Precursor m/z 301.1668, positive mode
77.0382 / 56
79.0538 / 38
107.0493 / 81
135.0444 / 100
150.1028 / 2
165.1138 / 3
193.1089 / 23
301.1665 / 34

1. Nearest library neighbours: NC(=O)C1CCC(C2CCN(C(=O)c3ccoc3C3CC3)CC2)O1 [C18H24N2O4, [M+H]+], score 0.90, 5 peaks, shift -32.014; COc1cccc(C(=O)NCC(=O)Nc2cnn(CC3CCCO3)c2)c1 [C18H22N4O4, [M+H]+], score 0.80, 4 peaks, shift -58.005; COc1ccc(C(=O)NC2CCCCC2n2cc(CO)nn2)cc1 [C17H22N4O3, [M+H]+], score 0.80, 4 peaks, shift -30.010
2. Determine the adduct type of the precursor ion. [M+H]+
3. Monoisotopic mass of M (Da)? 300.1586
4. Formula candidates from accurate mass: C16H20N4O2 (+3.0 ppm), C11H26FN2O4P (-6.3 ppm), C13H26F2O3S (+8.2 ppm), C9H25FN6S2 (+9.7 ppm); 25 CHNOPSFCl formulas within 10 ppm
5. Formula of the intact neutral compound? C16H20N4O2
6. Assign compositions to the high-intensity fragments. 135.0444 C8H7O2+; 107.0493 C7H7O+; 77.0382 C6H5+
7. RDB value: 9
8. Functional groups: amide; piperidine; furan
9. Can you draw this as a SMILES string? Cc1nc(C2CCCCN2C(=O)c2ccoc2C2CC2)n[nH]1
10. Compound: 1-(2-cyclopropylfuran-3-carbonyl)-2-(5-methyl-1H-1,2,4-triazol-3-yl)piperidine
11. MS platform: Bruker timsTOF Pro 2
12. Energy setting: 20/40/60 eV combined
13. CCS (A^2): 170.8
